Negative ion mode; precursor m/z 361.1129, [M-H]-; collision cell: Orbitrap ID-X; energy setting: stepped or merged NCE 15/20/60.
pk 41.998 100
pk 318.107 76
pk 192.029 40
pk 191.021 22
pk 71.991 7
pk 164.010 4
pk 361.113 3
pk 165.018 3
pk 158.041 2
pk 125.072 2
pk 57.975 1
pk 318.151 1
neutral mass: 362.1213
candidate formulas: C10H23ClN4O8 (-0.7 ppm), C17H19FN4O2S (-3.0 ppm), C9H21ClF2N8OS (-3.8 ppm), C18H25Cl2FO2 (-3.8 ppm); 56 CHNOPSFCl formulas within 5 ppm
formula: C17H19FN4O2S
fragments: 318.107 C16H17FN3OS-; 192.029 C10H7FNS-; 41.998 CNO-
diagnostic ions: 41.998 = cyanate
class: Thiophenes / Thiophene carboxylic acids and derivatives
groups: amide, secondary amine, urea, benzene ring, piperidine, thiophene, aryl fluoride
smiles: NC(=O)Nc1cc(-c2cccc(F)c2)sc1C(=O)NC1CCCNC1
